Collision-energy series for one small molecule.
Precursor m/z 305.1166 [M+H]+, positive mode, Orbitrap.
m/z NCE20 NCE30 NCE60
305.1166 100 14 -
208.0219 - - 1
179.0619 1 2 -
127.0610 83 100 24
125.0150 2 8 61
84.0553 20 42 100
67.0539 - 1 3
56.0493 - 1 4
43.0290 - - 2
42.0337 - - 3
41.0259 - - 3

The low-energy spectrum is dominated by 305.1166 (C15H18ClN4O+), the high-energy spectrum by 84.0553 (C3H6N3+).
{"formula": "C15H17ClN4O", "smiles": "Cn1nncc1C(=O)NC(c1ccc(Cl)cc1)C1CCC1"}
